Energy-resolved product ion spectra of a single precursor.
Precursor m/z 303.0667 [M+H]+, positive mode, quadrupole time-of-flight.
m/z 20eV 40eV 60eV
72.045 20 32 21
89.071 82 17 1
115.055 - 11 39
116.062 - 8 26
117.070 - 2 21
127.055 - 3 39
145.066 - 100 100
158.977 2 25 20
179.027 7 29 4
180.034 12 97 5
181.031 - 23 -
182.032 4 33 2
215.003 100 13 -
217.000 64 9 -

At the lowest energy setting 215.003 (C10H9Cl2O+) is the base peak; at the highest, 145.066 (C10H9O+) is.
Empirical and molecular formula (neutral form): C13H16Cl2N2O2. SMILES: CN(C)C(=O)NC1CCCOc2c1ccc(Cl)c2Cl.
